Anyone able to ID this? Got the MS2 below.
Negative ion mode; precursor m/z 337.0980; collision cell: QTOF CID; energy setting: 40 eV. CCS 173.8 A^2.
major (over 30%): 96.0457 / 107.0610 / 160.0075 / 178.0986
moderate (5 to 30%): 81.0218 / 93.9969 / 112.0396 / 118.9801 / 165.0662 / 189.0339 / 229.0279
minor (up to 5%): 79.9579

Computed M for [M-H]-: 337.0980 + 1.0073 = 338.1053
Of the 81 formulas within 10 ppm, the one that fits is C14H18N4O4S (+1.2 ppm, RDBE 8).
Fragment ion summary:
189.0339 C6H9N2O3S-, loss of C8H8N2O
178.0986 C9H12N3O-, loss of C5H5NO3S
160.0075 C5H6NO3S-, loss of C9H11N3O
107.0610 C6H7N2-, loss of C8H10N2O4S
96.0457 C5H6NO-, loss of C9H11N3O3S
Which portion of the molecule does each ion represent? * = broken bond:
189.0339 *N(C)S(=O)(=O)c1c(C)noc1C
178.0986 *N(C)CC(=O)Nc1ccc(C)cn1
160.0075 *S(=O)(=O)c1c(C)noc1C
107.0610 *Nc1ccc(C)cn1
Taken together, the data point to Cc1ccc(NC(=O)CN(C)S(=O)(=O)c2c(C)noc2C)nc1 (C14H18N4O4S).
